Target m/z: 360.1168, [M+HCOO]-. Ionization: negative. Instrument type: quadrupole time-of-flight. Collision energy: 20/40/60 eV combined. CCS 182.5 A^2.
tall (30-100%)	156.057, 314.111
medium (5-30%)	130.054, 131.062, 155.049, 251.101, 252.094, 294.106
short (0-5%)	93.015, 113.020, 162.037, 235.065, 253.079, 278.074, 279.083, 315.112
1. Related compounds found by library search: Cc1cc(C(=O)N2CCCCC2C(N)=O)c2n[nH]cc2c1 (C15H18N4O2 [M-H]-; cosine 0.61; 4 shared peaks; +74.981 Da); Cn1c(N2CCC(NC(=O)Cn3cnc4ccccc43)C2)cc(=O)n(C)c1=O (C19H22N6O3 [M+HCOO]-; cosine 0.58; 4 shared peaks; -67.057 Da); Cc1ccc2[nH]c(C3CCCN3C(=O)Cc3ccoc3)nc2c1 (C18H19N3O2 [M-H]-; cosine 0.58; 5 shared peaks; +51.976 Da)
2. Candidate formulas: C17H15F2N3O (+0.9 ppm), C12H13N9O2 (-2.0 ppm), C11H25NO5S2 (+3.8 ppm), C7H16F3N9S (-4.9 ppm), C11H18ClN7O2 (-7.8 ppm); 44 CHNOPSFCl formulas within 10 ppm
3. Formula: C17H15F2N3O
4. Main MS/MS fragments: 314.111 C17H14F2N3O-, 252.094 C15H11FN3-, 156.057 C9H6N3-, 130.054 C8H6N2-
5. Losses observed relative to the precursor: CH2O2 (formic acid from the adduct) to 314.111
6. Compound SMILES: Cc1c(C(=O)NC(C)c2ccc(F)cc2F)ccc2cncn12
